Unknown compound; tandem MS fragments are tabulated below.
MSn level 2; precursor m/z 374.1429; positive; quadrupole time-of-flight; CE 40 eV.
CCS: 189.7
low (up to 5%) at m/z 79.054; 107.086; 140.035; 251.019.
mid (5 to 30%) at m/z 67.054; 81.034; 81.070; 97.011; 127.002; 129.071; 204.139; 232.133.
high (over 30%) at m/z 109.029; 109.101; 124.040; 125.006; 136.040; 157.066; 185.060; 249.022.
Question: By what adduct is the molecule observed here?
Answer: [M+H-H2O]+
Question: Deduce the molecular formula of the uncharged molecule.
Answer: C20H25NO5S
Question: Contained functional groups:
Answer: amide, alcohol, benzene ring, furan
Question: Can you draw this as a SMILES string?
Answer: O=C(NCC1(O)CCCCCC1)c1occc1CS(=O)(=O)c1ccccc1
